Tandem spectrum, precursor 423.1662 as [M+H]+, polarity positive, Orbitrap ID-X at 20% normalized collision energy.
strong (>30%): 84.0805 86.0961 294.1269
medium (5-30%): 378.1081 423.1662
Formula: C20H24F2N4O2S
Fragments: 294.1269 C14H20N3O2S+, 86.0961 C5H12N+, 84.0805 C5H10N+
Smiles: C(CCN(C)C)n1c2c(c(SCC(=O)Nc3ccc(F)cc3F)nc1=O)CCC2
